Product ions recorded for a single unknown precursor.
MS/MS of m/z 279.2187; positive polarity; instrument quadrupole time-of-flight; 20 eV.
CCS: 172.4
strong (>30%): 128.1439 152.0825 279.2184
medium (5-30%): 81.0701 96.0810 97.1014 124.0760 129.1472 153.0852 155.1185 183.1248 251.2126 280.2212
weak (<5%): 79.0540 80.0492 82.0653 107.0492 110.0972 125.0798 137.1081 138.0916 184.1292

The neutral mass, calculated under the [M+H]+ assumption, is 279.2187 - 1.0073 = 278.2114 Da.
Even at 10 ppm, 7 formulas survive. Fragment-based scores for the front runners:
C12H27FN4O2 -1.4 ppm, 37%
C15H26N4O +2.7 ppm, 85%
C8H23FN10 +8.3 ppm, 46%
C15H26N4O accounts for m/z 152.0825 as C7H10N3O+, something the runner-up C8H23FN10 cannot do.
Looks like C15H26N4O is the answer: fragments fit, +2.7 ppm, RDBE 5.
Main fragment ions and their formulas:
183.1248 C8H15N4O+, loss of C7H12
152.0825 C7H10N3O+, loss of C8H17N
128.1439 C8H18N+, loss of C7H9N3O
124.0760 C7H10NO+, loss of C8H17N3
97.1014 C7H13+, loss of C8H14N4O
96.0810 C6H10N+, loss of C9H17N3O
81.0701 C6H9+, loss of C9H18N4O
Candidate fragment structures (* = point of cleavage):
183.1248 *N(C)C(=O)CCCCc1c[nH]nn1
152.0825 *C(=O)CCCCc1c[nH]nn1
128.1439 *N(C)C1CCC(C)CC1
97.1014 *C1CCC(C)CC1
What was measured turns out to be C(CCC(=O)N(C)C1CCC(C)CC1)Cc1c[nH]nn1, i.e. C15H26N4O.
The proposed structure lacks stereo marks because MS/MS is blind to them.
